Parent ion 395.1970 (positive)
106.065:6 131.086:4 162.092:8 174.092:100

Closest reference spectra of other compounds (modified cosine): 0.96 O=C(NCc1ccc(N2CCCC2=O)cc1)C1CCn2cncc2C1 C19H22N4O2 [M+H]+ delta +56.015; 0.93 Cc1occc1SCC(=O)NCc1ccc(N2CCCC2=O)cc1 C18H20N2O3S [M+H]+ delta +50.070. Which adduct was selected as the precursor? [M+H]+. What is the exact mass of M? 394.1893. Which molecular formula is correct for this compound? C23H26N2O4. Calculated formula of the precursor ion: C23H27N2O4+. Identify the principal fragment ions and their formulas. 174.092 C11H12NO+; 162.092 C10H12NO+; 131.086 C10H11+; 106.065 C7H8N+. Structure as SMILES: CC1(C)Cc2cccc(OCC(=O)NCc3ccc(N4CCCC4=O)cc3)c2O1. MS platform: Bruker timsTOF Pro 2. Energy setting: 40 eV. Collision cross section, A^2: 206.6.
